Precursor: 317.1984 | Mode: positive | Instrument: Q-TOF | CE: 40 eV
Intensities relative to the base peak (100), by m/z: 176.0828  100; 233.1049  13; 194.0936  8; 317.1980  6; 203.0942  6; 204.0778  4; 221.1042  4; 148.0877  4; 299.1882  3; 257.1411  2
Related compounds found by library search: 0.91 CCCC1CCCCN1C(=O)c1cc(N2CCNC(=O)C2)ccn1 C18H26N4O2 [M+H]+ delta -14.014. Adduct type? [M+H]+. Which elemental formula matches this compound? C17H24N4O2. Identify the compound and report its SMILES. CCC1C(C)CCN1C(=O)c1cc(N2CCNC(=O)C2)ccn1.
